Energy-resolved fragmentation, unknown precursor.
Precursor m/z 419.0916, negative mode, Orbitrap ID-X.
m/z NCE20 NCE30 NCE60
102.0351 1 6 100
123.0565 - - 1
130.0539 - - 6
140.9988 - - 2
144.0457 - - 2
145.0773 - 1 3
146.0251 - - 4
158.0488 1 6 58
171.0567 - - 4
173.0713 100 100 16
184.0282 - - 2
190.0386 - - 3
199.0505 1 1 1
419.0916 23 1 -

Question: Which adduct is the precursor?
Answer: [M-H]-
Question: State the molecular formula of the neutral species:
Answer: C22H17ClN4O3
Question: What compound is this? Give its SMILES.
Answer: c1(Oc2ccncc2)ccc(NC(=O)Cc2nn(C)c(=O)c3ccccc23)cc1Cl
